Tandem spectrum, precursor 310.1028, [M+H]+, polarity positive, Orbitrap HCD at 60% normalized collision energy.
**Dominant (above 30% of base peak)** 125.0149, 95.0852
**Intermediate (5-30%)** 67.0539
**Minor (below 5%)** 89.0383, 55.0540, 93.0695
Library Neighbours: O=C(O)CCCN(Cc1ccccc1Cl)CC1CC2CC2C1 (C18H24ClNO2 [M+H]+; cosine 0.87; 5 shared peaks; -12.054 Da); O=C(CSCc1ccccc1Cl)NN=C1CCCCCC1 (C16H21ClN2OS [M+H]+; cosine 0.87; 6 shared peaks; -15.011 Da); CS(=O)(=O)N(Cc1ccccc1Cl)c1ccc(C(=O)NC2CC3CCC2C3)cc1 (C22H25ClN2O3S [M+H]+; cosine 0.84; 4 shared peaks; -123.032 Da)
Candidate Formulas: C16H20ClNOS (+0.4 ppm), C14H16FN3O2S (+2.6 ppm), C12H21FNO3PS (-2.8 ppm), C14H19N3OS2 (-4.6 ppm); 24 CHNOPSFCl formulas within 5 ppm
Formula: C16H20ClNOS
Precursor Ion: C16H21ClNOS+
Groups: amide; thioether; benzene ring; aryl chloride
Name: N-bicyclo[2.2.1]hept-2-yl-2-[(2-chlorobenzyl)sulfanyl]acetamide
Smiles: O=C(CSCc1ccccc1Cl)NC1CC2CCC1C2
